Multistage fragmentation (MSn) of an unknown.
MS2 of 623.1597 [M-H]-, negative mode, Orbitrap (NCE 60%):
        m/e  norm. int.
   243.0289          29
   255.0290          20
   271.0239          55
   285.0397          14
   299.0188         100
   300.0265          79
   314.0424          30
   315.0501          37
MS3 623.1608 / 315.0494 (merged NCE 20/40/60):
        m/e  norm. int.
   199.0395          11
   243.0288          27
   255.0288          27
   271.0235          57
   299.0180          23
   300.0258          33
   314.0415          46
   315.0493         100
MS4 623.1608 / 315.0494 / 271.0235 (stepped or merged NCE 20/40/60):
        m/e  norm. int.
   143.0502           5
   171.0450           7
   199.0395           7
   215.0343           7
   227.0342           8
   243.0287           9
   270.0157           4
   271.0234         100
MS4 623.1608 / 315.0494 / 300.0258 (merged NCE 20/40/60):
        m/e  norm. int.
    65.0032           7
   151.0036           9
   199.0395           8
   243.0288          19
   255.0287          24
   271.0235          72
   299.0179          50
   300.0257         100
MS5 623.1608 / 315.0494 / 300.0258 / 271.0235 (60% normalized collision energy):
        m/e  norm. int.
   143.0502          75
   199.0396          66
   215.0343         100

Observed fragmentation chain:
C28H31O16-, minus C12H20O9 gives C16H11O7-, minus C2H4O gives C14H7O6-
C28H31O16-, minus C12H20O9 gives C16H11O7-, minus CH3 gives C15H8O7-, minus CHO gives C14H7O6-
Give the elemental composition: C28H32O16
From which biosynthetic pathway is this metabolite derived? Shikimates and Phenylpropanoids > Flavonoids
Give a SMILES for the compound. COc1cc(-c2oc3cc(O)cc(O)c3c(=O)c2OC2OC(COC3OC(C)C(O)C(O)C3O)C(O)C(O)C2O)ccc1O
